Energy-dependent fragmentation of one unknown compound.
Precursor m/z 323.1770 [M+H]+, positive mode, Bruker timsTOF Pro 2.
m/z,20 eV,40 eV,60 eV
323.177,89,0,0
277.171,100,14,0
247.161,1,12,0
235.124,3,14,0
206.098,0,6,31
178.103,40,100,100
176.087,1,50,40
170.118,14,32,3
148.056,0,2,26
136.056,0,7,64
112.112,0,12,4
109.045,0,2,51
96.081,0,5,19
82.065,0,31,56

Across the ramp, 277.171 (C16H22FN2O+) is the base peak at the low end and 178.103 (C11H13FN+) at the high end.
{"formula": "C17H23FN2O3", "smiles": "CCCN(CC(=O)O)C1CCCN(c2ccc(F)cc2C)C1=O"}
